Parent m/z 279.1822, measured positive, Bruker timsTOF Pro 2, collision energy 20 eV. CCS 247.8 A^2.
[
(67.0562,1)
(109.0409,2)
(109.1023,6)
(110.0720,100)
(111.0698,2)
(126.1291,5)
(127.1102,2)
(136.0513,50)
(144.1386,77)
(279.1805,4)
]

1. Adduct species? [M+H]+
2. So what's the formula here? C14H22N4O2
3. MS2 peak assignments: 144.1386 C8H18NO+; 136.0513 C6H6N3O+; 110.0720 C5H8N3+
4. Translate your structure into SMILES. Cc1nnccc1NC(=O)NCCC1CCCCC1O
